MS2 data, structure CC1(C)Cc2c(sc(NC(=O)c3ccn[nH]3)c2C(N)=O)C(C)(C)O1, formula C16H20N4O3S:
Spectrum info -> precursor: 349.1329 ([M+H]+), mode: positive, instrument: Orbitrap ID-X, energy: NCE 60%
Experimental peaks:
m/z 95.0239 (1000) <C4H3N2O+>
m/z 113.0345 (610)
m/z 180.0482 (708) <C9H10NOS+>
m/z 238.0906 (142) <C12H16NO2S+>
m/z 246.0705 (47) <C12H12N3OS+>
m/z 274.0658 (324) <C13H12N3O2S+>
m/z 332.1079 (28) <C16H18N3O3S+>
